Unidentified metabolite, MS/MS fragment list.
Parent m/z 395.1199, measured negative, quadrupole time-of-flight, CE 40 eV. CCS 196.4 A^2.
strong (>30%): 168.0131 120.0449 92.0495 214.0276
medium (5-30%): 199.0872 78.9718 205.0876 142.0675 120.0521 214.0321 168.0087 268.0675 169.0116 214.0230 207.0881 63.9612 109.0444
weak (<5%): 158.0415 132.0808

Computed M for [M-H]-: 395.1199 + 1.0073 = 396.1272
formula_candidates=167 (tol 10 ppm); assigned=C17H21FN4O4S; error=+1.1 ppm; rdbe=9
Main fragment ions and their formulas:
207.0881 C9H11N4O2-, loss of C8H9FO2S
78.9718 HNO2S-, loss of C17H19FN3O2
63.9612 O2S-, loss of C17H20FN4O2
Fragment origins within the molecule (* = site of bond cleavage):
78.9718 *NS(*)(=O)=O
The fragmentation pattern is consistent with Cn1c(N2CCC(NS(=O)(=O)Cc3ccccc3F)C2)cc(=O)n(C)c1=O, formula C17H21FN4O4S.
